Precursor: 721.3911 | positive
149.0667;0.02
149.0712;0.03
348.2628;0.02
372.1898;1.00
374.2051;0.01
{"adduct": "[2M+Na]+", "formula": "C18H27N3O4", "fragments": "372.1898 C18H27N3NaO4+", "smiles": "CNC(=O)C1(COC)CCCN1CC(=O)NCc1ccccc1OC", "name": "2-(methoxymethyl)-1-({[(2-methoxyphenyl)methyl]carbamoyl}methyl)-N-methylpyrrolidine-2-carboxamide", "instrument": "Bruker timsTOF Pro 2", "collision_energy": "60 eV", "ccs": "272.2"}
